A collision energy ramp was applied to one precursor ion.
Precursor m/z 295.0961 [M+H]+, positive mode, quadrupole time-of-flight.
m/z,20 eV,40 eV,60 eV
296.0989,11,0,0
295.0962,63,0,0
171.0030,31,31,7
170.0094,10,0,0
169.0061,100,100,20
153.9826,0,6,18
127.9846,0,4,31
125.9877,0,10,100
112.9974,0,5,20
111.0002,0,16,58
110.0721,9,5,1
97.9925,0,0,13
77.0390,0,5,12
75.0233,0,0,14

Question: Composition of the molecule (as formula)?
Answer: C13H15ClN4O2
Question: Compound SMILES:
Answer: CCn1cnnc1CNC(=O)c1cc(Cl)ccc1OC
Question: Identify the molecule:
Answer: 5-chloro-N-[(4-ethyl-4H-1,2,4-triazol-3-yl)methyl]-2-methoxybenzamide
